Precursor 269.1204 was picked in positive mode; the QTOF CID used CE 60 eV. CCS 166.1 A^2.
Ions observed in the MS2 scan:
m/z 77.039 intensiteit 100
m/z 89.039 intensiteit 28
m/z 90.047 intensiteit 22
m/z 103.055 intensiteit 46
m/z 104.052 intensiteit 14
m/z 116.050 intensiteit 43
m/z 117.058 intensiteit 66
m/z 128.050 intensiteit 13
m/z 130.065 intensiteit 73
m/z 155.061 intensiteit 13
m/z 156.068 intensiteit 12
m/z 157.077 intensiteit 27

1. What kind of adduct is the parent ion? [M+H]+
2. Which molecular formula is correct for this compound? C15H13FN4
3. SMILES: Fc1cnccc1NCc1ccn(-c2ccccc2)n1
